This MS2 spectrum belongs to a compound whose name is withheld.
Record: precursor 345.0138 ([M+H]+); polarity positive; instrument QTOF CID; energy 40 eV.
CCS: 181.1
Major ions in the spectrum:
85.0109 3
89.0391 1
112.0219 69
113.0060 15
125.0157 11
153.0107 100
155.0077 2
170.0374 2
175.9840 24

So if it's [M+H]+, the molecule itself is 345.0138 - 1.0073 = 344.0065 Da.
Neutral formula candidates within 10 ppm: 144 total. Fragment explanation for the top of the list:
C14H8F4N2S2 +0.1 ppm, 100%
C10H8N4O8S +0.7 ppm, 100%
C12H5FN8S2 +0.8 ppm, 100%
C13H13ClN2O3S2 +2.6 ppm, 100%
Equal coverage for C13H13ClN2O3S2 and C14H8F4N2S2 in the MS/MS; the formula we report is C13H13ClN2O3S2 (+2.6 ppm, RDBE 8).
Fragments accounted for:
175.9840 C5H6NO2S2+, loss of C8H8ClNO
153.0107 C8H6ClO+, loss of C5H8N2O2S2
125.0157 C7H6Cl+, loss of C6H8N2O3S2; chlorobenzyl
112.0219 C5H6NS+, loss of C8H8ClNO3S
Each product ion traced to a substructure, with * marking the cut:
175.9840 *Cc1ccc(S(N)(=O)=O)s1
153.0107 *C(=O)c1ccc(C)cc1Cl
125.0157 *c1ccc(C)cc1Cl
112.0219 *NCc1ccc(*)s1
The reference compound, c1(Cl)cc(C)ccc1C(=O)NCc1ccc(S(N)(=O)=O)s1, has the formula C13H13ClN2O3S2.
